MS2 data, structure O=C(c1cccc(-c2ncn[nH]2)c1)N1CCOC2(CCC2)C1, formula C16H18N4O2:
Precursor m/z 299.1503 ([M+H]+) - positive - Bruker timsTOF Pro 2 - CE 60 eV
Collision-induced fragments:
• 89.039 = 7 <C7H5+>
• 90.034 = 48 <C6H4N+>
• 102.034 = 12 <C7H4N+>
• 116.049 = 4 <C8H6N+>
• 117.045 = 75
• 144.056 = 100 <C8H6N3+>
• 172.051 = 7 <C9H6N3O+>
CCS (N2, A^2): 170.4
